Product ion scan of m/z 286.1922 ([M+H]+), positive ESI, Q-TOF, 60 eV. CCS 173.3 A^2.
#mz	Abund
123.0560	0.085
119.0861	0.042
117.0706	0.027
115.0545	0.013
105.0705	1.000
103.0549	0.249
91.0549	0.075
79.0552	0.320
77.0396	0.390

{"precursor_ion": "C17H24N3O+", "formula": "C17H23N3O", "rdbe": "8", "smiles": "Cc1cc(C(=O)NCc2ccccc2CC(C)C)nn1C"}
